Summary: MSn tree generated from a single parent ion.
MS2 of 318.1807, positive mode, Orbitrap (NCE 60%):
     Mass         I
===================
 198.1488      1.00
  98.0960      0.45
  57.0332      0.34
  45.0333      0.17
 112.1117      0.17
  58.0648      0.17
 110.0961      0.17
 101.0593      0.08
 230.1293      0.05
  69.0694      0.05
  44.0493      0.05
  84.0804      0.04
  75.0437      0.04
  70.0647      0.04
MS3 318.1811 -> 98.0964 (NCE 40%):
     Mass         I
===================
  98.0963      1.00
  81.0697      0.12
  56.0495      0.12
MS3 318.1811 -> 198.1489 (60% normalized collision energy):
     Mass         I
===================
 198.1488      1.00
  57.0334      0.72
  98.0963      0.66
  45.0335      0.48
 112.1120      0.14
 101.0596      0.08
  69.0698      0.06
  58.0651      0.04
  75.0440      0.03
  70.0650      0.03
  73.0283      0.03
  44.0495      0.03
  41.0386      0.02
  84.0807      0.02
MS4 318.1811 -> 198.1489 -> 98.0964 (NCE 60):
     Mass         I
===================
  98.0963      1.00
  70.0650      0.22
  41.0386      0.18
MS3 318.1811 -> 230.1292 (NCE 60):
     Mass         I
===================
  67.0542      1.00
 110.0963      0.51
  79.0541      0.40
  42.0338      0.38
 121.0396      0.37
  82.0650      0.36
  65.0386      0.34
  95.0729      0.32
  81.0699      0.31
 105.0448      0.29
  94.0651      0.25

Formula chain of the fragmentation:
C17H24N3O3+ -(C11H12N2O3)-> C6H12N+
C17H24N3O3+ -(C6H4N2O)-> C11H20NO2+ -(C5H8O2)-> C6H12N+
C17H24N3O3+ -(C4H8O2)-> C13H16N3O+
Q: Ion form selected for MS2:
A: [M+H]+
Q: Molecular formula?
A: C17H23N3O3
Q: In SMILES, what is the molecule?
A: N#Cc1ccnc(OCC2CCN(CC3COCCO3)CC2)c1
Q: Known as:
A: 2-({1-[(1,4-dioxan-2-yl)methyl]piperidin-4-yl}methoxy)pyridine-4-carbonitrile
